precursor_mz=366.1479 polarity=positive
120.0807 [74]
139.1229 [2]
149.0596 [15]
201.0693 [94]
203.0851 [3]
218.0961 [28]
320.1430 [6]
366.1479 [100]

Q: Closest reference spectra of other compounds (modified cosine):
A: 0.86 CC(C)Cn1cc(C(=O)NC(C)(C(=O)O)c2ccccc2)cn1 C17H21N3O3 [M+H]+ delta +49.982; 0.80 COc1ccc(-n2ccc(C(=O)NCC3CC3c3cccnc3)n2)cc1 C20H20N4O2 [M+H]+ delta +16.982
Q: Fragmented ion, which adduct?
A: [M+H]+
Q: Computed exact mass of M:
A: 365.1409
Q: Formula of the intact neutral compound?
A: C17H23N3O4S
Q: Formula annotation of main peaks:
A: 320.1430 C16H22N3O2S+, 218.0961 C8H16N3O2S+, 201.0693 C8H13N2O2S+, 149.0596 C9H9O2+, 120.0807 C8H10N+
Q: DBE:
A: 8
Q: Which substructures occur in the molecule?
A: carboxylic acid; sulfonamide; benzene ring; pyrazole
Q: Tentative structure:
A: CCc1nn(C)c(CC)c1S(=O)(=O)NC(C(=O)O)c1cccc(C)c1
Q: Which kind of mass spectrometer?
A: Orbitrap ID-X
Q: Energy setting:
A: NCE 20
